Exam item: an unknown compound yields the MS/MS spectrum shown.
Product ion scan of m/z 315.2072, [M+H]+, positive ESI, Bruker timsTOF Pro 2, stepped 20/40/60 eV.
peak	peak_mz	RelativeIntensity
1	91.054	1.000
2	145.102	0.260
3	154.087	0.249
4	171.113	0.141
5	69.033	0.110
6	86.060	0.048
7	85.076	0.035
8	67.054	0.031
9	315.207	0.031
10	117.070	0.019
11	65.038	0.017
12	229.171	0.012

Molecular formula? C19H26N2O2. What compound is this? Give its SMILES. O=C(CCCNC(=O)C1CC1)NC(c1ccccc1)C1CCC1.
